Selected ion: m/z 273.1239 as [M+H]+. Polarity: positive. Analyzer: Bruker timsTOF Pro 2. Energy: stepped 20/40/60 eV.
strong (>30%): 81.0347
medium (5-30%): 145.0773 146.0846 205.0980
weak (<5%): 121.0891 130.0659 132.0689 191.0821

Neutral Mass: 272.1161
Candidate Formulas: C15H16N2O3 (+2.0 ppm), C14H21ClO3 (-4.8 ppm), C9H17N6O2P (+5.7 ppm), C8H13FN8O2 (+7.6 ppm), C11H22ClFO4 (-9.0 ppm); 27 CHNOPSFCl formulas within 10 ppm
Formula: C15H16N2O3
Fragments: 205.0980 C11H13N2O2+; 146.0846 C9H10N2+; 81.0347 C5H5O+
Rdbe: 9
Smiles: Cc1ccc(NCc2ccco2)cc1N1CCOC1=O
